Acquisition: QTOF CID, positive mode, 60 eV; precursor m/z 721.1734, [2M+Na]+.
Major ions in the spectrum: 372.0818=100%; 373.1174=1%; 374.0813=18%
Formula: C16H19N3O2S2
Precursor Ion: C32H38N6NaO4S4+
